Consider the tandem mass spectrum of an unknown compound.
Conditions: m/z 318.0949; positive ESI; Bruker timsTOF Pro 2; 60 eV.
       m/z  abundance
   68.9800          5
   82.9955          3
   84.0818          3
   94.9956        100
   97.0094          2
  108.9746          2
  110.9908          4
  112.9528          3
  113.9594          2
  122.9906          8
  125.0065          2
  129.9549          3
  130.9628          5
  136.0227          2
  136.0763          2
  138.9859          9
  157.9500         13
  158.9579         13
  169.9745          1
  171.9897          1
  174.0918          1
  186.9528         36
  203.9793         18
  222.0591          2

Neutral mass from [M+H]+: 318.0949 - 1.0073 = 317.0876 Da.
There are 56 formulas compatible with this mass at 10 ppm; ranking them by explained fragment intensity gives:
C12H19N3O3S2 +2.6 ppm, 100%
C9H20FN3O4S2 -1.0 ppm, 96%
C10H19ClF2N3O2P +1.5 ppm, 90%
C10H20ClNO8 -0.4 ppm, 84%
In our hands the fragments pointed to C12H19N3O3S2: +2.6 ppm, RDBE 5.
Peak-by-peak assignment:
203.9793 C6H6NO3S2+, loss of C6H14N2
186.9528 C6H3O3S2+, loss of C6H17N3
158.9579 C5H3O2S2+, loss of C7H17N3O
130.9628 C4H3OS2+, loss of C8H17N3O2
122.9906 C6H3OS+, loss of C6H17N3O2S
94.9956 C5H3S+, loss of C7H17N3O3S
84.0818 C5H10N+, loss of C7H10N2O3S2
Cleavage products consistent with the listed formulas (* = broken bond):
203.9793 *C(=O)c1cc(S(N)(=O)=O)c(C)s1
186.9528 *C(=O)c1cc(S(*)(=O)=O)c(C)s1
158.9579 *c1cc(S(*)(=O)=O)c(C)s1
122.9906 *C(=O)c1cc(*)c(C)s1
Hit: 2-methyl-5-{2-[(methylamino)methyl]pyrrolidine-1-carbonyl}thiophene-3-sulfonamide, C12H19N3O3S2, CNCC1CCCN1C(=O)c1cc(S(N)(=O)=O)c(C)s1
